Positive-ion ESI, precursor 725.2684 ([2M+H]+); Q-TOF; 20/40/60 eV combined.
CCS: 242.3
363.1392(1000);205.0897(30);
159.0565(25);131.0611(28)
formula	C16H16F2N6O2
precursor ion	C32H33F4N12O4+
smiles	c1cc2[nH]ncc2cc1CC(=O)N1CCn2c(nn(CC(F)F)c2=O)C1
name	2-(2,2-difluoroethyl)-7-[2-(1H-indazol-5-yl)acetyl]-2H,3H,5H,6H,7H,8H-[1,2,4]triazolo[4,3-a]pyrazin-3-one
